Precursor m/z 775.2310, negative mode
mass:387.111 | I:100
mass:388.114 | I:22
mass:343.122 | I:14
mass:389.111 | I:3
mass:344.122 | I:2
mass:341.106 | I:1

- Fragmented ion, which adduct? [2M-H]-
- Which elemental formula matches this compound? C20H21ClN2O4
- What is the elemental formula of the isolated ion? C40H41Cl2N4O8-
- Top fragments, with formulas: 387.111 C20H20ClN2O4-; 343.122 C19H20ClN2O2-
- Rings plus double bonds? 11
- Exam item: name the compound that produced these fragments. 1-{1-[(2-chlorophenyl)methyl]-6-oxo-1,6-dihydropyridine-3-carbonyl}-6-methylpiperidine-3-carboxylic acid
- Putative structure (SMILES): CC1CCC(C(=O)O)CN1C(=O)c1ccc(=O)n(Cc2ccccc2Cl)c1
- Instrument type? Bruker timsTOF Pro 2
- Which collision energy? 40 eV
- Collision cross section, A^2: 261.7
